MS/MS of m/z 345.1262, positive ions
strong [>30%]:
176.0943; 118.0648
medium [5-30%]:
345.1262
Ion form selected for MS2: [M+H]+. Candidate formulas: C18H20N2O3S (-1.6 ppm), C13H23F2O6P (-3.2 ppm), C12H26Cl2N4OS (-4.4 ppm); 42 CHNOPSFCl formulas within 5 ppm. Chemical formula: C18H20N2O3S. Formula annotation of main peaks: 118.0648 C8H8N+. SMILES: CC(=O)N1CCc2cc(S(=O)(=O)NC(C)c3ccccc3)ccc21. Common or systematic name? 1-acetyl-N-(1-phenylethyl)-5-indolinesulfonamide. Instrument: Orbitrap ID-X. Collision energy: 15% (normalized).
